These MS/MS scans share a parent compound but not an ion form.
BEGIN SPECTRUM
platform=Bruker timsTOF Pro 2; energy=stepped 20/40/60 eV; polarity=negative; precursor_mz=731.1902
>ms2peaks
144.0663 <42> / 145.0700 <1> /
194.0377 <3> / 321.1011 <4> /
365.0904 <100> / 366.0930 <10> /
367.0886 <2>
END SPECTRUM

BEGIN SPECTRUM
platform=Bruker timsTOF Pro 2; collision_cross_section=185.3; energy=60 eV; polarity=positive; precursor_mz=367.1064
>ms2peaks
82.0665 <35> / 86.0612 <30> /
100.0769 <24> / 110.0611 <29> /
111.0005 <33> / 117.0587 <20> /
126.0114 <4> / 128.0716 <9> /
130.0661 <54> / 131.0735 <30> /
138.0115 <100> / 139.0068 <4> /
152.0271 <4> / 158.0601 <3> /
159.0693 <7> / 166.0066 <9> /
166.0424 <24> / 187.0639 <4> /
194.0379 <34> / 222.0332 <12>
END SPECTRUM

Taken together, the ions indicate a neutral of 366.0987 from 731.1902 as [2M-H]-; 366.0991 from 367.1064 as [M+H]+.
FORMULA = C17H19ClN2O5
FRAGMENTS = from the [2M-H]- precursor, 365.0904 C17H18ClN2O5-, 321.1011 C16H18ClN2O3-, 194.0377 C10H9ClNO-, 144.0663 C6H10NO3-
NAME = 2-{4-[1-(4-chlorophenyl)-2-oxopyrrolidine-3-carbonyl]morpholin-2-yl}acetic acid
SMILES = O=C(O)CC1CN(C(=O)C2CCN(c3ccc(Cl)cc3)C2=O)CCO1
